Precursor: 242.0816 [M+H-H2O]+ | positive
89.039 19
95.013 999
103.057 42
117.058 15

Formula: C14H13NO4
Precursor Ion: C14H12NO3+
Name: 3-[4-(furan-3-amido)phenyl]propanoic acid
Smiles: C(Cc1ccc(NC(=O)c2ccoc2)cc1)C(=O)O
Instrument: Bruker timsTOF Pro 2
Collision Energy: 60 eV
Ccs: 155.5
